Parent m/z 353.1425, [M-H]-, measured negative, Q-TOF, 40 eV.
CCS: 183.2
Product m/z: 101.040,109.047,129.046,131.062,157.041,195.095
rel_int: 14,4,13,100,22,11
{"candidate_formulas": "C13H24ClF5N2O (+0.1 ppm), C12H24F5N2O2P (+0.6 ppm), C19H19FN4O2 (+1.6 ppm), C18H24ClFN2O2 (-3.6 ppm), C17H27N2O2PS (-9.3 ppm); 69 CHNOPSFCl formulas within 10 ppm", "formula": "C19H19FN4O2", "smiles": "c1(C)ccc(C(=O)NCCNC(=O)Cc2n[nH]c3ccccc23)cc1F"}
